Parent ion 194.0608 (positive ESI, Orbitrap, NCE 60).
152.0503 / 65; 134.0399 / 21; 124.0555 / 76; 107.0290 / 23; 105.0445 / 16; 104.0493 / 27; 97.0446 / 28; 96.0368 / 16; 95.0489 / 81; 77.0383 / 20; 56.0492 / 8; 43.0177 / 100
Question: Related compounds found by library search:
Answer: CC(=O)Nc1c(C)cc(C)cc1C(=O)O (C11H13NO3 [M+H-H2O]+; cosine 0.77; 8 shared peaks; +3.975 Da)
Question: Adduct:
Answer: [M+H-H2O]+
Question: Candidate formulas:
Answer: C6H9N7S (+0.4 ppm), C8H12F3NS (-0.8 ppm), C10H10FNO3 (-1.8 ppm), C13H9NO2 (+3.6 ppm); 6 CHNOPSFCl formulas within 5 ppm
Question: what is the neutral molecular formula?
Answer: C10H10FNO3
Question: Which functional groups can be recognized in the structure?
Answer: carboxylic acid; amide; benzene ring; aryl fluoride
Question: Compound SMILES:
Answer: CC(=O)N(C)c1c(F)cccc1C(=O)O
